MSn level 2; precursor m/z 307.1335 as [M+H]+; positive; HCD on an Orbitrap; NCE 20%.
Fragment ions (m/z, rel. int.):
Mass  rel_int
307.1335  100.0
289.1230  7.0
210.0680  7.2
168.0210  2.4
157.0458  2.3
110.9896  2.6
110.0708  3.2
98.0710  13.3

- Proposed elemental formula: C13H18N6OS
- In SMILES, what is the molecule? CN(C)c1nc(CNC(=O)c2ccsc2)nc(N(C)C)n1
